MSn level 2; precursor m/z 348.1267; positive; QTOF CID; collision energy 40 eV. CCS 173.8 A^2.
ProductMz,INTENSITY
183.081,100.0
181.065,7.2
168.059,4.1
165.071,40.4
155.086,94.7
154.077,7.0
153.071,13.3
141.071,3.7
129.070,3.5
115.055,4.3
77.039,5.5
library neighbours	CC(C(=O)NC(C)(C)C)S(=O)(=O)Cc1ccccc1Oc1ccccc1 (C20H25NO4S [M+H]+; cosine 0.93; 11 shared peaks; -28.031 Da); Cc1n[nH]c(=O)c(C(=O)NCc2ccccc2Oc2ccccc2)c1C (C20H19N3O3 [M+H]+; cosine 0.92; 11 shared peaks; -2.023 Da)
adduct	[M+H]+
formula	C18H21NO4S
groups	amide; sulfone; benzene ring
smiles	O(c1ccccc1)c1ccccc1CS(=O)(=O)C(C)C(=O)N(C)C
